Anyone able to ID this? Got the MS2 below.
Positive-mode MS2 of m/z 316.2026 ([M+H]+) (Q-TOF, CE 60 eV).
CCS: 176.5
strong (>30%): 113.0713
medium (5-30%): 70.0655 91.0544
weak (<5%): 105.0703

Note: [M+H]+ assumed; M = 316.2026 - 1.0073 = 315.1953 Da.
The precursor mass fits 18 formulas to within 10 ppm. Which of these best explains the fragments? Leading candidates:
C11H25N9S -0.1 ppm, 100%
C18H25N3O2 +2.1 ppm, 100%
C13H26ClN7 +4.8 ppm, 100%
Although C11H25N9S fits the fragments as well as C18H25N3O2 does, the formula is C18H25N3O2 (+2.1 ppm, RDBE 8).
Fragment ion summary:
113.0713 C5H9N2O+, loss of C13H17NO
105.0703 C8H9+, loss of C10H17N3O2
91.0544 C7H7+, loss of C11H19N3O2; benzyl/tropylium
70.0655 C4H8N+, loss of C14H18N2O2
For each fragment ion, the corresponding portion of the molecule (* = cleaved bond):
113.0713 *Nc1nc(C)c(C)o1
105.0703 *C(*)Cc1ccccc1
91.0544 *Cc1ccccc1
Our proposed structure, Cc1nc(NC(=O)NC(Cc2ccccc2)C(C)(C)C)oc1C, matches the formula C18H25N3O2.
